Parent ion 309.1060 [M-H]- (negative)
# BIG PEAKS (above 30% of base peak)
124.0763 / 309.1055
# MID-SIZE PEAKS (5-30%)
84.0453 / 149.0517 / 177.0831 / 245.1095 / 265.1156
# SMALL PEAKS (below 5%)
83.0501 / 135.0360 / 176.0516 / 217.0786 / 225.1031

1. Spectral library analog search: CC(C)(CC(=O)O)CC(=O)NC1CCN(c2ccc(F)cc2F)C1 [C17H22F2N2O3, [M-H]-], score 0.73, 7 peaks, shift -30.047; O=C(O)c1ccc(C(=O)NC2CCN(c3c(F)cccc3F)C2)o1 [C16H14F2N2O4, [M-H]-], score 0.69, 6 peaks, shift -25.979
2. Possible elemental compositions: C15H16F2N2O3 (+1.2 ppm), C20H19ClO (+2.7 ppm), C12H20ClF5O (+3.2 ppm), C13H21F2O4P (-4.1 ppm), C8H19FN8S2 (-8.2 ppm); 45 CHNOPSFCl formulas within 10 ppm
3. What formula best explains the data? C15H16F2N2O3
4. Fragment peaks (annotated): 265.1156 C14H15F2N2O-, 245.1095 C14H14FN2O-, 225.1031 C14H13N2O-, 177.0831 C10H10FN2-, 149.0517 C8H6FN2-, 124.0763 C7H10NO-, 84.0453 C4H6NO-
5. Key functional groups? carboxylic acid; amide; aniline nitrogen; benzene ring; pyrrolidine; aryl fluoride
6. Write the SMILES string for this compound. O=C(O)C1(C(=O)NC2CCN(c3c(F)cccc3F)C2)CC1
7. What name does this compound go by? 1-{[1-(2,6-difluorophenyl)pyrrolidin-3-yl]carbamoyl}cyclopropane-1-carboxylic acid
8. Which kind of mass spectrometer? Bruker timsTOF Pro 2
9. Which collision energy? 20 eV
10. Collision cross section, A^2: 176.7
